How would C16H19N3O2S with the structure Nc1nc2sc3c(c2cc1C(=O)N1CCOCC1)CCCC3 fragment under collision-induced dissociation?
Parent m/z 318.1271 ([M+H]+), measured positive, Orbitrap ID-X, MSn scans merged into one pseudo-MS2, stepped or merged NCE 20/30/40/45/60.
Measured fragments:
[318.127,0.31] "C16H20N3O2S+"
[231.059,1.00] "C12H11N2OS+"
[203.064,0.19] "C11H11N2S+"
[176.053,0.58]
[175.032,0.02] "C9H7N2S+"
[174.037,0.03] "C10H8NS+"
[149.042,0.03]
[148.021,0.02]
[143.073,0.20]
[142.065,0.03]
[115.054,0.05]
